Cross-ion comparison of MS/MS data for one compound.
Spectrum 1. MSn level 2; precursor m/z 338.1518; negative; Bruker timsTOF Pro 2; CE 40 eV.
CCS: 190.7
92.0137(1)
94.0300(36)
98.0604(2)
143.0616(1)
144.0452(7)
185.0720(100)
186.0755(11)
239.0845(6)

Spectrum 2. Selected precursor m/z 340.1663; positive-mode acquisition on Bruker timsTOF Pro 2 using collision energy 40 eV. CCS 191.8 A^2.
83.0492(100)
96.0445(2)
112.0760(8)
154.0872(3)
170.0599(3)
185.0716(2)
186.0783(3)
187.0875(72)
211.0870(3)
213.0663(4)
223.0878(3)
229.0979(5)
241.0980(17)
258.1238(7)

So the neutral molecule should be 339.1591 from 338.1518 as [M-H]-; 339.1590 from 340.1663 as [M+H]+.
1. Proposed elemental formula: C19H21N3O3
2. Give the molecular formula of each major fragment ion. from the [M-H]- precursor, 239.0845 C14H11N2O2-, 185.0720 C11H9N2O-, 144.0452 C9H6NO-, 94.0300 C5H4NO-
3. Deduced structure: CC1CC1C(=O)NCCC(=O)Nc1cccc(Oc2ccncc2)c1
4. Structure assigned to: 3-[(2-methylcyclopropyl)formamido]-N-[3-(pyridin-4-yloxy)phenyl]propanamide
